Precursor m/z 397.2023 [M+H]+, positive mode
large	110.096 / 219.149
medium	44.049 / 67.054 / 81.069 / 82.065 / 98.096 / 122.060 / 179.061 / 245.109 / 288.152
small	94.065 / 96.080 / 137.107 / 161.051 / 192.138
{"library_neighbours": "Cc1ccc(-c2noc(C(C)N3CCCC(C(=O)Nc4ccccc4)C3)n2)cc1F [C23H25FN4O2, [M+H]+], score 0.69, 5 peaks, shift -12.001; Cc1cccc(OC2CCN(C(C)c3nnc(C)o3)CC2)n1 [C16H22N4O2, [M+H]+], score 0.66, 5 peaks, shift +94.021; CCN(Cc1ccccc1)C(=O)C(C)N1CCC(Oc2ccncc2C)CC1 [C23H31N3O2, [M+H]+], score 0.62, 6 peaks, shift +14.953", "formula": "C22H25FN4O2", "fragments": "245.109 C14H14FN2O+, 219.149 C13H19N2O+, 122.060 C7H8NO+, 110.096 C7H12N+, 82.065 C5H8N+", "groups": "tertiary amine; benzene ring; piperidine; pyrimidine; aryl fluoride", "smiles": "Cc1nc2cc(F)ccc2c(=O)n1CC1CCN(Cc2cc(C3CC3)on2)CC1", "instrument": "Orbitrap ID-X", "collision_energy": "60% (normalized)"}
